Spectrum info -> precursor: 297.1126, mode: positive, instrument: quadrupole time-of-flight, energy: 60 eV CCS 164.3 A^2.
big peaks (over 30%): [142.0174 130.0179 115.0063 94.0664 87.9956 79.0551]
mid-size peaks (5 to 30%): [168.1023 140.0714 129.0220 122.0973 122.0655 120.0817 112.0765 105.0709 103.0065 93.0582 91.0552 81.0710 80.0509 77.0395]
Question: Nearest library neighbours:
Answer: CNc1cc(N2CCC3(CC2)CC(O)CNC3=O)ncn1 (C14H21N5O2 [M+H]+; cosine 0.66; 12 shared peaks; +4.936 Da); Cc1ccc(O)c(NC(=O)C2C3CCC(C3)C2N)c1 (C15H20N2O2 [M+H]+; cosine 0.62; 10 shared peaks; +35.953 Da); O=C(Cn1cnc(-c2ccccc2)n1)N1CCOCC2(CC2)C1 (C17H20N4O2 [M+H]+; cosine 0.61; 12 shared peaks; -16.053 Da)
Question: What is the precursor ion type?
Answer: [M+H]+
Question: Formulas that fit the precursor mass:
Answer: C18H16O4 (+1.6 ppm), C13H17ClN4O2 (+4.5 ppm), C12H17N4O3P (+5.1 ppm); 43 CHNOPSFCl formulas within 10 ppm
Question: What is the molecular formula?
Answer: C13H17ClN4O2
Question: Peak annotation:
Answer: 142.0174 C5H5ClN3+; 130.0179 C4H5ClN3+; 115.0063 C4H4ClN2+; 94.0664 C6H8N+; 79.0551 C6H7+
Question: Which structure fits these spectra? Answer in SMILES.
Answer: O=C1NCC(O)CC12CCN(c1ncncc1Cl)CC2
